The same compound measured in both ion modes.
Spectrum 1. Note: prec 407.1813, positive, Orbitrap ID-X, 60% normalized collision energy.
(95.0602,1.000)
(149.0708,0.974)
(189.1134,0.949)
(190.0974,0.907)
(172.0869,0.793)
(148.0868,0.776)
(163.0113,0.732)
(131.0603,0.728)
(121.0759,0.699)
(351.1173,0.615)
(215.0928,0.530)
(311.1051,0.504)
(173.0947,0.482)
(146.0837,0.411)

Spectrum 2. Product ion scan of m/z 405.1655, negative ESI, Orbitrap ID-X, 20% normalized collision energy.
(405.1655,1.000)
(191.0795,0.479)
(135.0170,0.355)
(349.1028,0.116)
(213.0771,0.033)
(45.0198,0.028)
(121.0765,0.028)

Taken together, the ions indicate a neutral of 406.1740 from 407.1813 as [M+H]+, 406.1728 from 405.1655 as [M-H]-.
Q: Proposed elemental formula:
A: C19H21F3N6O
Q: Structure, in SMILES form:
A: Cc1cc(C)n(-c2ccc(NC(=O)c3cnn(C(C)(C)C)c3C(F)(F)F)cn2)n1
